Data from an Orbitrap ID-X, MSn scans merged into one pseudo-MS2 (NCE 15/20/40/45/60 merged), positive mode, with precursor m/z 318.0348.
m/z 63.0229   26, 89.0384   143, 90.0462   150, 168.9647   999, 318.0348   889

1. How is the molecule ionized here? [M+H]+
2. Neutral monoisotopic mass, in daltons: 317.0276
3. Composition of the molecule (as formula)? C13H12BrN5
4. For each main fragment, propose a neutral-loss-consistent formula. 168.9647 C7H6Br+, 90.0462 C7H6+, 89.0384 C7H5+
5. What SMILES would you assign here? Cn1ncc2c(NCc3cccc(Br)c3)ncnc21
